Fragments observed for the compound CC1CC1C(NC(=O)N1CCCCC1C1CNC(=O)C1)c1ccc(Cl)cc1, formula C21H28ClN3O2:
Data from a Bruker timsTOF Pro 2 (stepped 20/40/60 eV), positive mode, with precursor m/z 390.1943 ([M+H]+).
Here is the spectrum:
125.016 25
129.070 37
143.086 24
144.093 40
179.063 100
195.114 51
212.140 21
